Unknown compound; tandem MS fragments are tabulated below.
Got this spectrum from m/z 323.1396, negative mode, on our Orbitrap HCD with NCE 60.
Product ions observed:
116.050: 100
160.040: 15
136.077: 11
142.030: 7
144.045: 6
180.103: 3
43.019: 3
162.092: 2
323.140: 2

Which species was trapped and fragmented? [M-H]-
Which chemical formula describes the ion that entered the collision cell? C19H19N2O3-
Annotation, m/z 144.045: C9H6NO-
Molecular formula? C19H20N2O3
Name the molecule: dolasetron
Write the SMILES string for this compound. O=C(OC1CC2CC3CC(C1)N2CC3=O)c1c[nH]c2ccccc12
